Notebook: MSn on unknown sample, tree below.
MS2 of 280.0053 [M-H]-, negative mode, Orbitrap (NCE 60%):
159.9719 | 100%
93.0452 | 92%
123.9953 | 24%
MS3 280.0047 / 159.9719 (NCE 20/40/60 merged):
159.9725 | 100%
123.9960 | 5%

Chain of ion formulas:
C12H8Cl2N3O-, minus C6H4N2O gives C6H4Cl2N-
Question: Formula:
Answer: C12H9Cl2N3O
Question: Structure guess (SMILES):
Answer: O=C(Nc1cccnc1)Nc1cc(Cl)ccc1Cl
